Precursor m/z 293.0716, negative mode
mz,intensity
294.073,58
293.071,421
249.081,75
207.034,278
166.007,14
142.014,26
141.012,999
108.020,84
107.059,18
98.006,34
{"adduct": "[M-H]-", "neutral_mass": "294.0787", "candidate_formulas": "C12H14N4O3S (+0.7 ppm), C11H16ClFN2O4 (+2.1 ppm), C8H16F2O9 (+9.0 ppm); 50 CHNOPSFCl formulas within 10 ppm", "formula": "C12H14N4O3S", "precursor_ion": "C12H13N4O3S-", "smiles": "Cc1ncsc1C(=O)Nc1ccn(C(C)(C)C(=O)O)n1", "name": "2-methyl-2-[3-(4-methyl-1,3-thiazole-5-amido)-1H-pyrazol-1-yl]propanoic acid", "instrument": "Bruker timsTOF Pro 2", "collision_energy": "20 eV", "ccs": "184.8"}
